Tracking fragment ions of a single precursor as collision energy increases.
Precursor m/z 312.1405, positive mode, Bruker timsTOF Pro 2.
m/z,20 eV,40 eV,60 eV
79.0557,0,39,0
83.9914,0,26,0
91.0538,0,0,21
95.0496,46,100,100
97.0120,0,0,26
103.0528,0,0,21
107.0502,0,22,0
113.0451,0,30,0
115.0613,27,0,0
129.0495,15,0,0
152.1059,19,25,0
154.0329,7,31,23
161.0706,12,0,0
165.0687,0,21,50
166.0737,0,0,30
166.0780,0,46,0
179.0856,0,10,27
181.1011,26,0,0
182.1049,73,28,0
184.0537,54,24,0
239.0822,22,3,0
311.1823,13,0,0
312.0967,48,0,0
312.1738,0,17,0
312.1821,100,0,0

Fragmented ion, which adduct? [M+H-NH3]+. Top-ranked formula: C19H21FN2O2. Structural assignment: CC(CC(N)=O)C(=O)NC(Cc1ccccc1)c1ccccc1F.
